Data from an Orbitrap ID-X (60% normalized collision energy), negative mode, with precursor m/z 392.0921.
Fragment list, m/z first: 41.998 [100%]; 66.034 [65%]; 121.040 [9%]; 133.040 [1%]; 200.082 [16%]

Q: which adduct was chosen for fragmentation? [M-H]-. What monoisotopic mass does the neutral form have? 393.0993. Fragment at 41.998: CNO-. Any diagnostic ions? 41.998 = cyanate. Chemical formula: C20H16ClN5O2. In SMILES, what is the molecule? O=C(NCc1cccnc1)c1cccn1Cc1noc(-c2ccc(Cl)cc2)n1. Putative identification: 1-{[5-(4-CHLOROPHENYL)-1,2,4-OXADIAZOL-3-YL]METHYL}-N-[(PYRIDIN-3-YL)METHYL]-1H-PYRROLE-2-CARBOXAMIDE.
